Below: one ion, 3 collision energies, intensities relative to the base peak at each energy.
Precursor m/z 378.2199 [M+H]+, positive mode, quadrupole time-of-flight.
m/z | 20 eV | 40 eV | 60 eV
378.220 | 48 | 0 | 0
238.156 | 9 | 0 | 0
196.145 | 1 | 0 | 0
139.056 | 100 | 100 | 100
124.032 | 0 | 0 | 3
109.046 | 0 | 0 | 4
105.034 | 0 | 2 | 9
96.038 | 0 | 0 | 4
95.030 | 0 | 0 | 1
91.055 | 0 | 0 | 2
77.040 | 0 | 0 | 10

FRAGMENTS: 139.056 C8H8FO+
FORMULA: C20H28FN3O3
SMILES: COc1ccc(CN2CCN(C(=O)C3CCN(C(C)=O)CC3)CC2)cc1F
NAME: 1-(4-{4-[(3-fluoro-4-methoxyphenyl)methyl]piperazine-1-carbonyl}piperidin-1-yl)ethan-1-one
